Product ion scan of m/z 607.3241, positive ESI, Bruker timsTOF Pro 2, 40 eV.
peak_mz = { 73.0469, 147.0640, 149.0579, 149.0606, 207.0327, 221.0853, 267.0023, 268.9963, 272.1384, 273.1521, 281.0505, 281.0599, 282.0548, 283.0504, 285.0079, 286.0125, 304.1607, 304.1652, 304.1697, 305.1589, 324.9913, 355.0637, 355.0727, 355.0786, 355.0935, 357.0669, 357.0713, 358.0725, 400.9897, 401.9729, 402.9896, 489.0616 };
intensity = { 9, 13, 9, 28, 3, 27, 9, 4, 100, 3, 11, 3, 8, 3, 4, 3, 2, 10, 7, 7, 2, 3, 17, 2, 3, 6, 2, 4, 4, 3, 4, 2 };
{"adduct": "[2M+H]+", "neutral_mass": "303.1583", "formula": "C16H21N3O3", "fragments": "304.1652 C16H22N3O3+, 272.1384 C15H18N3O2+, 149.0606 C9H9O2+", "smiles": "C1(=O)NC2CN(C(=O)c3ccccc3COC)CCC2N1C"}
